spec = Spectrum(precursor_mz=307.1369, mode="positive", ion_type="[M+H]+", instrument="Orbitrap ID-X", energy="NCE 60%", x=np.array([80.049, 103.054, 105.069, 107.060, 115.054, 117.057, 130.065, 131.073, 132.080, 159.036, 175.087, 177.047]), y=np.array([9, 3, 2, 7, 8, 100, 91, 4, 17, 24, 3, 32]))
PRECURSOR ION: C15H17F2N4O+
FORMULA: C15H16F2N4O
SMILES: Cn1nc(C(=O)NC(c2cccnc2)C2CC2)cc1C(F)F
